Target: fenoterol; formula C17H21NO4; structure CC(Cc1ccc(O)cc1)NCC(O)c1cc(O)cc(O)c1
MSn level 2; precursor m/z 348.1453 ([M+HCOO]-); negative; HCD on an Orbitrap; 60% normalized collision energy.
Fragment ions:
44.9978 (79) 65.0392 (81)(C5H5-) 67.0186 (68)(C4H3O-) 69.0342 (183)(C4H5O-) 93.0342 (83)(C6H5O-) 95.0498 (312)(C6H7O-) 97.0291 (999) 109.0291 (215)(C6H5O2-) 110.0245 (114) 111.0446 (120)(C6H7O2-) 121.0292 (78)(C7H5O2-) 124.0403 (54) 137.0240 (652)(C7H5O3-) 138.0318 (175)(C7H6O3-) 139.0397 (324)(C7H7O3-) 168.0662 (78)(C8H10NO3-) 170.0218 (56)
